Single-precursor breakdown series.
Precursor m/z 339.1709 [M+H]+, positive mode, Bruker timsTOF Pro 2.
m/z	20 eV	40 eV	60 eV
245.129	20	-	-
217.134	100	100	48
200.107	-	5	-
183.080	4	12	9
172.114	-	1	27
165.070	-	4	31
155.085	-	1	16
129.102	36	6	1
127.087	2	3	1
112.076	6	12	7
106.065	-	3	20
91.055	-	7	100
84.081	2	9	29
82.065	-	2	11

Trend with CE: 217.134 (C13H17N2O+) dominant early, 91.055 (C7H7+) dominant late.
Peak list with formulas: 245.129 C14H17N2O2+; 217.134 C13H17N2O+; 183.080 C13H11O+; 172.114 C12H14N+; 165.070 C13H9+; 155.085 C12H11+; 129.102 C6H13N2O+; 112.076 C6H10NO+
What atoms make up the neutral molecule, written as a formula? C20H22N2O3
Structural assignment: c1ccc(C(Oc2ccccc2)C(=O)N2CCCC(C(N)=O)C2)cc1
What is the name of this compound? 1-(2-phenoxy-2-phenylacetyl)piperidine-3-carboxamide
